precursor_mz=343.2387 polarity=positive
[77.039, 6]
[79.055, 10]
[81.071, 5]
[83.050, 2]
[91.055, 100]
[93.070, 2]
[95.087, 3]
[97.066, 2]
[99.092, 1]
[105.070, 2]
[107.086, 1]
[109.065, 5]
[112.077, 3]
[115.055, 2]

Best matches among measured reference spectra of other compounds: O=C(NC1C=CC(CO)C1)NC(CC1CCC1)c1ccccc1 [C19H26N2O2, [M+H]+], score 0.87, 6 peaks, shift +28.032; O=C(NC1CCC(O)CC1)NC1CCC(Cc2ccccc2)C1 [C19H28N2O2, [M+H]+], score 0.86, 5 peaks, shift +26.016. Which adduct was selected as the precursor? [M+H]+. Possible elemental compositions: C21H30N2O2 (+2.0 ppm), C18H34ClF3 (+3.8 ppm), C19H29F3N2 (+9.2 ppm); 22 CHNOPSFCl formulas within 10 ppm. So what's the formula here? C21H30N2O2. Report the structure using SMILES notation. O=C(C1CC1C1CCOCC1)N1CCCN(Cc2ccccc2)CC1. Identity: rac-1-benzyl-4-[(1R,2S)-2-(oxan-4-yl)cyclopropanecarbonyl]-1,4-diazepane. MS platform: Bruker timsTOF Pro 2. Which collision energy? 60 eV. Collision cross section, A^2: 182.1.
